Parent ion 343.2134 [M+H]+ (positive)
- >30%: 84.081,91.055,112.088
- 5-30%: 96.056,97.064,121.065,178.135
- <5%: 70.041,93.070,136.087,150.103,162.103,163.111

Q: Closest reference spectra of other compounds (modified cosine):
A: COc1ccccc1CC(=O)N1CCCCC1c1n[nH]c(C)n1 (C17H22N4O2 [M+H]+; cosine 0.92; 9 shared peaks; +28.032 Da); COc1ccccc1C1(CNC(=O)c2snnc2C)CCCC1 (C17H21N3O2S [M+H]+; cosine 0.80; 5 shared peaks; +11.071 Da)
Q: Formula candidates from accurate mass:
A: C19H26N4O2 (+1.6 ppm), C15H31FO7 (+2.2 ppm), C18H31ClN2O2 (-3.7 ppm), C18H30O6 (+5.5 ppm), C16H30N4O2S (-8.3 ppm); 33 CHNOPSFCl formulas within 10 ppm
Q: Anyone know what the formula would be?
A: C19H26N4O2
Q: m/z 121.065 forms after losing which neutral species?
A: C11H18N4O
Q: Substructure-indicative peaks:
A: 91.055 = benzyl/tropylium, 84.081 = tetrahydropyridinium (piperidine type)
Q: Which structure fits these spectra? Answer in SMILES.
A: COc1ccccc1CC(=O)N1CCCCC1c1n[nH]c(C(C)C)n1
Q: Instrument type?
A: Bruker timsTOF Pro 2
Q: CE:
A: 60 eV
Q: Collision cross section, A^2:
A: 181.9
